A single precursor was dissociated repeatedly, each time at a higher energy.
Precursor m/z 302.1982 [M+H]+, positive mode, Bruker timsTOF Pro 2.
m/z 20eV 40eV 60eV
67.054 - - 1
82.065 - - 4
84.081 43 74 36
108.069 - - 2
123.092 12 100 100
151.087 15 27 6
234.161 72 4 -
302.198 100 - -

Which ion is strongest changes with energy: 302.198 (C16H24N5O+) at the low end, 123.092 (C7H11N2+) at the high end.
What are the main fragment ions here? 234.161 C13H20N3O+, 151.087 C8H11N2O+, 123.092 C7H11N2+, 84.081 C5H10N+. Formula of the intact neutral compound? C16H23N5O. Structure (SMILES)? Cc1nn(C)c(C)c1CC(=O)N1CCCC(n2ccnc2)C1. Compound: 1-[3-(1H-imidazol-1-yl)piperidin-1-yl]-2-(1,3,5-trimethyl-1H-pyrazol-4-yl)ethan-1-one.
